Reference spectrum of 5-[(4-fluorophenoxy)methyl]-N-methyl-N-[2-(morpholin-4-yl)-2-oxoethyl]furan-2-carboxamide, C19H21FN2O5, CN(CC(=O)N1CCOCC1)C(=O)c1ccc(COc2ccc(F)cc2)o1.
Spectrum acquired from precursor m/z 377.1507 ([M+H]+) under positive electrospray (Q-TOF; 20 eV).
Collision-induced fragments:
<pre>
179.0585 : 0.05
219.0460 : 0.34 "C12H8FO3+"
262.0878 : 0.53 "C14H13FNO3+"
290.0828 : 1.00 "C15H13FNO4+"
</pre>
CCS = 269.7
